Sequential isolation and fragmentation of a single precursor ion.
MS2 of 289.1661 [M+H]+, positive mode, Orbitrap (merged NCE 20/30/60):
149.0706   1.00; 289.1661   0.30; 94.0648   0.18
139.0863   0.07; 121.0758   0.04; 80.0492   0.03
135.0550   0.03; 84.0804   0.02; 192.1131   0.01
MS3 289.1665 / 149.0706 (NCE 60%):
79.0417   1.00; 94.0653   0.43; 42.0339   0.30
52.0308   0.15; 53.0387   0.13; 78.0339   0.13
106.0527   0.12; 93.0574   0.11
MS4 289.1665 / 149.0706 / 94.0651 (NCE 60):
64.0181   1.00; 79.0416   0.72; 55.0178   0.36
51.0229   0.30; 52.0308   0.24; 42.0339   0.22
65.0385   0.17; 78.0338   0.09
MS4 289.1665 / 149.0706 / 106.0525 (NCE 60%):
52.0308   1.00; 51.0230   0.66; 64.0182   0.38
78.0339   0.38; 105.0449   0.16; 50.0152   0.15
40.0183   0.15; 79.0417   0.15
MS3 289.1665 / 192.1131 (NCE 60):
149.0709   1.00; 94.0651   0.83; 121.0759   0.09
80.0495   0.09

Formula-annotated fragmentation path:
C15H21N4O2+, minus C7H12N2O gives C8H9N2O+, minus C2HNO gives C6H8N+
C15H21N4O2+, minus C7H12N2O gives C8H9N2O+, minus C2H3O gives C6H6N2+
C15H21N4O2+, minus C5H7NO gives C10H14N3O+
FORMULA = C15H20N4O2
SMILES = CN(C)c1ccc(C(=O)N2CCN(C3CC3)C(=O)C2)cn1
